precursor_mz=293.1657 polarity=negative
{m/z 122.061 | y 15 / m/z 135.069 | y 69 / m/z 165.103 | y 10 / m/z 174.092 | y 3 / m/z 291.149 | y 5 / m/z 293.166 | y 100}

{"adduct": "[M-H]-", "candidate_formulas": "C19H22N2O (-0.8 ppm), C11H24ClFN6 (-1.8 ppm), C14H22F4N2 (+3.6 ppm), C12H19FN8 (+4.4 ppm), C17H27O2P (-6.4 ppm); 14 CHNOPSFCl formulas within 10 ppm", "formula": "C19H22N2O", "fragments": "165.103 C9H13N2O-; 135.069 C8H9NO-; 122.061 C7H8NO-", "smiles": "c1(C(CC#C)NCc2ncc(C)c(OC)c2C)ccccc1", "name": "[(4-methoxy-3,5-dimethylpyridin-2-yl)methyl](1-phenylbut-3-yn-1-yl)amine", "instrument": "Bruker timsTOF Pro 2", "collision_energy": "20 eV", "ccs": "197.6"}
